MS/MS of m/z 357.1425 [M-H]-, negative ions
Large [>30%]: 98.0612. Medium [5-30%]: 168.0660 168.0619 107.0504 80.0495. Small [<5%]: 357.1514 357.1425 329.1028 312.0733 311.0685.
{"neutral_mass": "358.1504", "candidate_formulas": "C17H21F3N2O3 (-1.8 ppm), C13H31N2O3PS2 (-4.5 ppm), C22H27ClS (-6.8 ppm), C16H16F2N8 (+8.9 ppm); 76 CHNOPSFCl formulas within 10 ppm", "formula": "C17H21F3N2O3", "fragments": "168.0660 C8H10NO3-; 107.0504 C7H7O-; 98.0612 C5H8NO-; 80.0495 C5H6N-", "rdbe": "7", "smiles": "Cc1cccc2c1OCCC2NC(=O)N1CCOC(C(F)(F)F)C1C", "instrument": "Bruker timsTOF Pro 2", "collision_energy": "stepped 20/40/60 eV", "ccs": "204.1"}
